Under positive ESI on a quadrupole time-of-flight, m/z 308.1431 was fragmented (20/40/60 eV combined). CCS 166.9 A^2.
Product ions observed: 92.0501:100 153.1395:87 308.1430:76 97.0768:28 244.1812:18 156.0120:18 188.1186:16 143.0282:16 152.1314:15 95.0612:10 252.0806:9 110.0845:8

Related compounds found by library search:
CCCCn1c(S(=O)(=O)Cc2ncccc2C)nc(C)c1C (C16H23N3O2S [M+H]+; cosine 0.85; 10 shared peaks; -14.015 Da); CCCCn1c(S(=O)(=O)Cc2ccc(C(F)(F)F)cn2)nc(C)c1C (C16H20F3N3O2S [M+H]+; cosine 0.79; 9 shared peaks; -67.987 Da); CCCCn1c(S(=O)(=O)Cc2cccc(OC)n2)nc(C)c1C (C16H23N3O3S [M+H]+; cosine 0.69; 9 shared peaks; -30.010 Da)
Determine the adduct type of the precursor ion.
[M+H]+
Monoisotopic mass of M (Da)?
307.1354
Molecular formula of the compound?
C15H21N3O2S
Which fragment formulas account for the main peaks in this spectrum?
156.0120 C6H6NO2S+; 153.1395 C9H17N2+; 143.0282 C5H7N2OS+; 97.0768 C5H9N2+; 92.0501 C6H6N+
Molecular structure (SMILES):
Cc1nc(S(=O)(=O)Cc2ccccn2)n(CC(C)C)c1C
